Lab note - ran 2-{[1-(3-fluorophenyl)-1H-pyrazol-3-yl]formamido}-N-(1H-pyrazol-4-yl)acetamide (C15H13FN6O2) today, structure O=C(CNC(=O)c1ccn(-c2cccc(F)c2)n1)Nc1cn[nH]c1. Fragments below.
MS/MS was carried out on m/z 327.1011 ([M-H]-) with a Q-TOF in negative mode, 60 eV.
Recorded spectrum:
90.035:3 90.036:7 110.042:100 134.040:4 161.051:9[C9H6FN2-]
CCS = 183.4
